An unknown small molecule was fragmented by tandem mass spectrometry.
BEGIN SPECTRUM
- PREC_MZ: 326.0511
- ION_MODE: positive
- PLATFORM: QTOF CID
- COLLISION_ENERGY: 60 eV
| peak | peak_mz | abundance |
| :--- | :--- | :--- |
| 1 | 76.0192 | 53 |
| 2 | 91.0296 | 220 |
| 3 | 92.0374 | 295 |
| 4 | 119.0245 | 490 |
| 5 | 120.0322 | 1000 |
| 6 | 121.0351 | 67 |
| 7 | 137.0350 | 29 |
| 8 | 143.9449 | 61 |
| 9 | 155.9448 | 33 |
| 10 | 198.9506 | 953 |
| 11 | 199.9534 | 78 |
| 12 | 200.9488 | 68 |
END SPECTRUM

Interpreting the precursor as [M+H]+ gives M = 326.0511 - 1.0073, i.e. 325.0438 Da.
Allowing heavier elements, C13H16BrN3O2 fits at +3.8 ppm (RDBE 7).
Which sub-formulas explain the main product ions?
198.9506 C6H4BrN2O+, loss of C7H13NO
155.9448 C5H3BrN+, loss of C8H14N2O2
120.0322 C6H4N2O+, loss of C7H13BrNO
119.0245 C6H3N2O+, loss of C7H14BrNO
92.0374 C5H4N2+, loss of C8H13BrNO2
91.0296 C5H3N2+, loss of C8H14BrNO2
76.0192 C5H2N+, loss of C8H15BrN2O2
Substructures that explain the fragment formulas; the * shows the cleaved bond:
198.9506 *C(=O)Nc1cncc(Br)c1
155.9448 *c1cncc(Br)c1
120.0322 *C(=O)Nc1cncc(*)c1
119.0245 *C(=O)Nc1cncc(*)c1
What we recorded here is N'-(5-bromopyridin-3-yl)-N-ethyl-N-(2-methylprop-2-en-1-yl)ethanediamide, with formula C13H16BrN3O2 and SMILES C(=O)(Nc1cncc(Br)c1)C(=O)N(CC)CC(=C)C.
Closely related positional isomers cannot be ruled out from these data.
